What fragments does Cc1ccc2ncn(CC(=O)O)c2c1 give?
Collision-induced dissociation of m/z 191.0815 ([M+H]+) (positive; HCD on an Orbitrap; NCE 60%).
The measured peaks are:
m/z: 79.054,91.054,95.049,104.049,106.065,109.065,118.065,131.060,132.068,133.076,145.076,146.084,147.092,191.082
Abundance: 3,7,3,3,4,2,14,20,12,5,100,8,3,3
ann: -,-,-,-,-,-,-,C8H7N2+,C8H8N2+,C8H9N2+,C9H9N2+,C9H10N2+,C9H11N2+,C10H11N2O2+
